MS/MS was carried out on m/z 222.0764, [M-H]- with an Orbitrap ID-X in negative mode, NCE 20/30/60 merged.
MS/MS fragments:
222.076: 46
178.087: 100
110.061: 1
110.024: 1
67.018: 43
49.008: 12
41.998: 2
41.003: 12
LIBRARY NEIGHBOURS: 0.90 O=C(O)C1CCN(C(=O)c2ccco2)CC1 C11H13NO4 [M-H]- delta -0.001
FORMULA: C11H13NO4
FRAGMENTS: 178.087 C10H12NO2-; 67.018 C4H3O-; 49.008 C4H-; 41.003 C2HO-
DIAGNOSTIC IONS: 41.998 = cyanate
SMILES: O=C(O)C1CCCN(C(=O)c2ccco2)C1
